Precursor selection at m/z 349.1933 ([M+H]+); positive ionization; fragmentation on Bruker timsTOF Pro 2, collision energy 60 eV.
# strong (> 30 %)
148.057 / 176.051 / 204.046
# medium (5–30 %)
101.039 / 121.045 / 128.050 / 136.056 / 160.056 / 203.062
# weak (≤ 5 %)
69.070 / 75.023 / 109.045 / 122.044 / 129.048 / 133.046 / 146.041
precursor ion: C19H26FN2O3+
diagnostic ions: 109.045 = fluorobenzyl
formula: C19H25FN2O3
rdbe: 8
groups: amide; alcohol; benzene ring; pyridine; aryl fluoride
smiles: CC(C)CC(CCO)CNC(=O)c1c[nH]c2c(C)cc(F)cc2c1=O
